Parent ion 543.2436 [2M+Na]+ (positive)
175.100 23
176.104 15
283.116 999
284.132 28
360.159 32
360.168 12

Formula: C13H16N4O2
Looking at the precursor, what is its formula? C26H32N8NaO4+
Peak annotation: 283.116 C13H16N4NaO2+
Structure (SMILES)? O=C(NCCCO)Nc1cnn(-c2ccccc2)c1
Instrument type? Bruker timsTOF Pro 2
Which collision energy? 40 eV
CCS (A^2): 238.2
